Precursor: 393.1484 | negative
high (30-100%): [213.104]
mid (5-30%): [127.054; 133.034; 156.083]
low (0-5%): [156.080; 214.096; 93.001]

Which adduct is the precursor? [M+HCOO]-
MONOISOTOPIC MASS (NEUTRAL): 348.1508
Formula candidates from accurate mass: C18H24N2O3S (-1.6 ppm), C8H20ClF3N10 (-3.2 ppm), C14H25F4O3P (+7.0 ppm), C13H22ClFN6O2 (+7.2 ppm), C17H27Cl2FN2 (-9.6 ppm); 67 CHNOPSFCl formulas within 10 ppm
Formula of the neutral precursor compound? C18H24N2O3S
Ion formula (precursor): C19H25N2O5S-
Q: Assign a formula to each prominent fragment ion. 213.104 C13H13N2O-; 156.083 C11H10N-; 133.034 C5H9O2S-
Resolved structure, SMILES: S(=O)(=O)(CC)CC(C)N(C)C(=O)NCc1cccc2ccccc12
MS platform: Bruker timsTOF Pro 2
Which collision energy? 20/40/60 eV combined
Collision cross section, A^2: 188.7
